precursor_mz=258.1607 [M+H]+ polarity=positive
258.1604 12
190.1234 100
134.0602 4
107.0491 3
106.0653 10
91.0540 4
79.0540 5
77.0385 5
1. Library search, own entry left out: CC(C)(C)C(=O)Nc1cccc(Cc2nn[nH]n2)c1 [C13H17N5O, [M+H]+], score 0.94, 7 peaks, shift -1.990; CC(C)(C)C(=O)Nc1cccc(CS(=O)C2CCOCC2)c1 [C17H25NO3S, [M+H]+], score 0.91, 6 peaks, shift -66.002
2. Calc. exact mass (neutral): 257.1528
3. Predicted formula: C15H19N3O
4. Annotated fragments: 190.1234 C12H16NO+, 106.0653 C7H8N+, 79.0540 C6H7+
5. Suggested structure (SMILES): CC(C)(C)C(=O)Nc1cccc(Cn2cccn2)c1
6. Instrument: Bruker timsTOF Pro 2
7. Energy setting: 20/40/60 eV combined
8. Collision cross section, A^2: 159.8
